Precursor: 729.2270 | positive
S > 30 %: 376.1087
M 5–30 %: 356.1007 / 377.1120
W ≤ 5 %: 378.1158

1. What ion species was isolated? [2M+Na]+
2. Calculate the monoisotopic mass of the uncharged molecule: 353.1187
3. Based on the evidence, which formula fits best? C16H17F2N3O4
4. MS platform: Bruker timsTOF Pro 2
5. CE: 40 eV
6. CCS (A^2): 246.8
